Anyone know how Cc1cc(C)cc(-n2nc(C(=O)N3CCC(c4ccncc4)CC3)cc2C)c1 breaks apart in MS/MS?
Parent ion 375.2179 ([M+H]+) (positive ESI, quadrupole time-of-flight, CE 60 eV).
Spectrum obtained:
No.|peak_mz|Relative
1|91.055|32
2|115.055|76
3|117.070|75
4|142.066|36
5|143.074|99
6|144.081|92
7|155.061|192
8|158.097|61
9|169.077|634
10|170.085|752
11|198.080|51
12|213.103|1000
CCS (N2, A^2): 200.1
